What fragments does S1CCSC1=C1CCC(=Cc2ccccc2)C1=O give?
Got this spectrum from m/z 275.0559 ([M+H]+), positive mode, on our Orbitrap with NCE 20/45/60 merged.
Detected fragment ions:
61.0105 29
91.0541 25
104.9827 6
128.0620 3
143.0856 4
153.0699 6
154.0777 4
169.0142 8
184.0013 14
197.0090 3
215.0528 11
275.0556 100
